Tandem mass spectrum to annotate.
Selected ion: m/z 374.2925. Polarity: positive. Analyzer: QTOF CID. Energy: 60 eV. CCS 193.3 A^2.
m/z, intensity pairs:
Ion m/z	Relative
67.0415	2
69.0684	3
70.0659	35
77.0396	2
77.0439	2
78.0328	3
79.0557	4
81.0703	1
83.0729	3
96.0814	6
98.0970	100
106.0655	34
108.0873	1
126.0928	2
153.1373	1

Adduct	[M+H]+
Formula	C21H35N5O
Smiles	CCN(C(=O)NC1CCN(C2CCN(C)CC2)CC1)C(C)c1cccnc1
